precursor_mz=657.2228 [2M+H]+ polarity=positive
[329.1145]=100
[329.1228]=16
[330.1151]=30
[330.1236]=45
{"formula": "C14H20N2O5S", "rdbe": "6", "instrument": "Bruker timsTOF Pro 2", "collision_energy": "20 eV", "ccs": "237.9"}
